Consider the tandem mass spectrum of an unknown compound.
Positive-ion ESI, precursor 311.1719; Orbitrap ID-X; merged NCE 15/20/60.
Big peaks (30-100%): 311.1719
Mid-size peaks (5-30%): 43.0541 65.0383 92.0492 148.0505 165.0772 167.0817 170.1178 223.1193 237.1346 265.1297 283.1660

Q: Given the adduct [M+H]+, what is the neutral mass? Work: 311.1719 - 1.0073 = 310.1646 Da.
Got 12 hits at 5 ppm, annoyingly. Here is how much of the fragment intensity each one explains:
C14H22N4O4 +1.7 ppm, 100%
C14H30O3S2 +3.2 ppm, 46%
C9H23ClN8O2 +4.4 ppm, 46%
No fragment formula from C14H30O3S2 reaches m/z 92.0492, yet C14H22N4O4 explains it as C6H6N+.
The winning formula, C14H22N4O4, shows a +1.7 ppm deviation and RDBE 6.
Consistent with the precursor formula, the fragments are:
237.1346 C11H17N4O2+, loss of C3H6O2
223.1193 C10H15N4O2+, loss of C4H8O2
170.1178 C9H16NO2+, loss of C5H7N3O2
92.0492 C6H6N+, loss of C8H17N3O4
43.0541 C3H7+, loss of C11H16N4O4
Everything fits CCCOCC(=O)N1CCCC1c1n[nH]nc1C(=O)OCC, a C14H22N4O4 molecule.
